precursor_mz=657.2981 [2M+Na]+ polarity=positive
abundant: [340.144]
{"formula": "C17H20FN3O2", "instrument": "Bruker timsTOF Pro 2", "collision_energy": "40 eV", "ccs": "269.8"}
